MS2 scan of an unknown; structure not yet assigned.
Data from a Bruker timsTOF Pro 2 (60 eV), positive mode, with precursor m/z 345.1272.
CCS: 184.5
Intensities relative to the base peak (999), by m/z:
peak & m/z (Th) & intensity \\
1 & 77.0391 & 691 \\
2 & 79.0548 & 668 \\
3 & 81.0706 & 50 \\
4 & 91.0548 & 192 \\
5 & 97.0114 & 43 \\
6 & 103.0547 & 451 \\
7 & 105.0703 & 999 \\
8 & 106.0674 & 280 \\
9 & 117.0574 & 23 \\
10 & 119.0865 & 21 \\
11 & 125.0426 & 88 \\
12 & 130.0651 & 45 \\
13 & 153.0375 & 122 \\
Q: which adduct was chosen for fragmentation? [M+H]+
If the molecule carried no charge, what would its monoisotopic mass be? 344.1195
State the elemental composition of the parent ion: C18H21N2O3S+
Main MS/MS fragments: 153.0375 C8H9OS+, 130.0651 C9H8N+, 125.0426 C7H9S+, 105.0703 C8H9+, 103.0547 C8H7+, 91.0548 C7H7+, 79.0548 C6H7+, 77.0391 C6H5+
Peak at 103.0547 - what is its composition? C8H7+
Name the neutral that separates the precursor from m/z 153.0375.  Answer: C10H12N2O2
Identify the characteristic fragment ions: 77.0391 = phenyl
Elemental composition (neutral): C18H20N2O3S
How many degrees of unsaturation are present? 10
What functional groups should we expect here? lactam; sulfonamide; benzene ring
Candidate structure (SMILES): Cc1ccc(S(=O)(=O)NC2CCN(c3ccccc3)C2=O)cc1C
